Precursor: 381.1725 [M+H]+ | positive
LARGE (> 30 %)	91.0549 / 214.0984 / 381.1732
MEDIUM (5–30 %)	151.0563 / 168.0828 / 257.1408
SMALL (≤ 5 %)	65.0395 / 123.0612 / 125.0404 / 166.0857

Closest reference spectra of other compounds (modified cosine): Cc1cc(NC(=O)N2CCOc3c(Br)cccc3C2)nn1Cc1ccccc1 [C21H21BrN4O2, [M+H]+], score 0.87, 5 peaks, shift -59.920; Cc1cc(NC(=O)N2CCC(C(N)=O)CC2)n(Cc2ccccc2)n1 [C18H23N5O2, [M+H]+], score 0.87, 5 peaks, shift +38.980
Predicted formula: C21H21FN4O2
Main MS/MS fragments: 168.0828 C9H11FNO+; 151.0563 C9H8FO+; 125.0404 C7H6FO+; 123.0612 C8H8F+
Suggested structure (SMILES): Cc1cc(NC(=O)N2CCOc3ccc(F)cc3C2)nn1Cc1ccccc1
Name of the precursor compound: N-(1-benzyl-5-methyl-1H-pyrazol-3-yl)-7-fluoro-2,3,4,5-tetrahydro-1,4-benzoxazepine-4-carboxamide
Which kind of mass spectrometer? Bruker timsTOF Pro 2
CE: 20/40/60 eV combined
CCS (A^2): 191.3
